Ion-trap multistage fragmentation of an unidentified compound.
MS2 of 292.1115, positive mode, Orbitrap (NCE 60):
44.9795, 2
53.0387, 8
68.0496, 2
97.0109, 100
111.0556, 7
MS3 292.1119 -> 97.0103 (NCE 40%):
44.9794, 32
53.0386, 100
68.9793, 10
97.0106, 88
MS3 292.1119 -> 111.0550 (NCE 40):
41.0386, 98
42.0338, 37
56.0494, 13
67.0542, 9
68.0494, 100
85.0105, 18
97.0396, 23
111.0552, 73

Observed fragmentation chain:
C14H18N3O2S+ -(C9H13N3O2)-> C5H5S+
C14H18N3O2S+ -(C9H11NOS)-> C5H7N2O+
{"adduct": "[M+H]+", "formula": "C14H17N3O2S", "smiles": "COc1nccc(C(=O)N(Cc2cccs2)C(C)C)n1"}
